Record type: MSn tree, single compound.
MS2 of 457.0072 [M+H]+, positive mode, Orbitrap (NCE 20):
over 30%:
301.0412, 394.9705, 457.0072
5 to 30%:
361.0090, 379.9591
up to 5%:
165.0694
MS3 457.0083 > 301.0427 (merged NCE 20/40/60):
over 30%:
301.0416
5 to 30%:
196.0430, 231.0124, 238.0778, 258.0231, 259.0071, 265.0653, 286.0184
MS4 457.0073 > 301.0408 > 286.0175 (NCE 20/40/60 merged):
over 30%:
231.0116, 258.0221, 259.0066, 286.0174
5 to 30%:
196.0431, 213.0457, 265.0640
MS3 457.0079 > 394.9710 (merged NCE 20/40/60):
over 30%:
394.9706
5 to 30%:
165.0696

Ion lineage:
C17H16BrClFN4O3+ -(C2H6O2)-> C15H10BrClFN4O+
formula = C17H15BrClFN4O3
smiles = Cn1cnc2c(F)c(Nc3ccc(Br)cc3Cl)c(C(=O)NOCCO)cc21
name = Selumetinib
